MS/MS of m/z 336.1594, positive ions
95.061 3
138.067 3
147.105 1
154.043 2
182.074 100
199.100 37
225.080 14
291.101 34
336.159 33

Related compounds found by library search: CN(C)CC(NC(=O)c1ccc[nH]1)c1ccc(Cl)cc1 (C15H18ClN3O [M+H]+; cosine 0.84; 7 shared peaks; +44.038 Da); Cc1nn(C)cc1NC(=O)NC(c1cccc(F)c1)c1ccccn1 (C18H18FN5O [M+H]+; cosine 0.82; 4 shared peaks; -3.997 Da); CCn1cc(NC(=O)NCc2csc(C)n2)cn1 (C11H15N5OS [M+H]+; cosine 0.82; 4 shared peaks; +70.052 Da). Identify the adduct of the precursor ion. [M+H]+. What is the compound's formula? C16H22ClN5O. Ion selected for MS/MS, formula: C16H23ClN5O+. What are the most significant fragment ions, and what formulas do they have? 291.101 C14H16ClN4O+; 199.100 C10H16ClN2+; 182.074 C10H13ClN+. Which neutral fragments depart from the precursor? C2H7N (dimethylamine or ethylamine) to 291.101. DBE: 8. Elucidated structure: N(C(=O)NCc1ccnn1C)C(CN(C)C)c1ccc(Cl)cc1. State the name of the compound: 1-[1-(4-chlorophenyl)-2-(dimethylamino)ethyl]-3-[(1-methyl-1H-pyrazol-5-yl)methyl]urea. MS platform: Bruker timsTOF Pro 2. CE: 20 eV. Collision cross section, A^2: 179.4.
